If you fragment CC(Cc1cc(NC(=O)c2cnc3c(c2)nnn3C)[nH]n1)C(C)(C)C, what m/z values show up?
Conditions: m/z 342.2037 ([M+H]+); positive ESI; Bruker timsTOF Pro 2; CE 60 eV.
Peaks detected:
133.0402 (999, C7H5N2O+), 105.0451 (387, C6H5N2+), 92.0374 (225), 78.0345 (218), 106.0293 (159), 211.0619 (124), 107.0608 (107, C6H7N2+), 198.0540 (75, C8H4N7+), 224.0934 (52), 93.0214 (45), 225.0772 (38), 211.0853 (33), 64.0187 (30, C4H2N+), 80.0502 (30), 118.0172 (25), 238.1093 (22)
CCS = 197.5
